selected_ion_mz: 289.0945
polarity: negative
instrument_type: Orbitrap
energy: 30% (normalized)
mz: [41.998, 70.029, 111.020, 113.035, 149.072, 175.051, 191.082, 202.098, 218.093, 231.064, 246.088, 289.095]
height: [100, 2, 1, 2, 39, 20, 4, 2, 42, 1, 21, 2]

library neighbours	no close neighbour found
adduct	[M-H]-
formula	C13H14N4O4
precursor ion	C13H13N4O4-
diagnostic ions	41.998 = cyanate
groups	amide, imide, urea, benzene ring
smiles	CC(=O)Nc1ccc(NC(=O)CN2CC(=O)NC2=O)cc1
